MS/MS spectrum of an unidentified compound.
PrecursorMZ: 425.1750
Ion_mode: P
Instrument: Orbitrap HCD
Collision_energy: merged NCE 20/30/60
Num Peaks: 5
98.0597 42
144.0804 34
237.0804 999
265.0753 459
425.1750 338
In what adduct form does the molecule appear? [M+H]+
What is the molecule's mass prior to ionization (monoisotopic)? 424.1681
Can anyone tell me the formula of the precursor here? C21H25N6O2S+
Give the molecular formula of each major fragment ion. 265.0753 C11H13N4O2S+, 237.0804 C10H13N4OS+, 98.0597 C5H8NO+
State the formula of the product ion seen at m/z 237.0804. C10H13N4OS+
What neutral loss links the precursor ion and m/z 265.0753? C10H12N2
Which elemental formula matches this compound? C21H24N6O2S
Sum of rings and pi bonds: 13
Groups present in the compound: amide; lactam; benzene ring; indole; pyrrolidine
Write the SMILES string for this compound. O=C(NCCc1c[nH]c2ccccc12)C1CCCN1c1nnc(N2CCCC2=O)s1
